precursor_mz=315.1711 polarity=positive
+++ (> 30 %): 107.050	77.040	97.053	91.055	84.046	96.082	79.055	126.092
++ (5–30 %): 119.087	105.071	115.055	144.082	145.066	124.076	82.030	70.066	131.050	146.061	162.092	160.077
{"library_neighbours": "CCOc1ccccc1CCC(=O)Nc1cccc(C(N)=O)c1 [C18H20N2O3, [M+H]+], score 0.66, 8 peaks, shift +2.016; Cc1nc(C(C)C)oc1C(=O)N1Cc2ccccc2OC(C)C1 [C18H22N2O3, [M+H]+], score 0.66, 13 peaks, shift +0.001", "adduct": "[M+H]+", "neutral_mass": "314.1630", "formula": "C18H22N2O3", "smiles": "CCCc1nc(C)c(C(=O)N2Cc3ccccc3OCC2C)o1", "instrument": "Bruker timsTOF Pro 2", "collision_energy": "60 eV", "ccs": "174.4"}
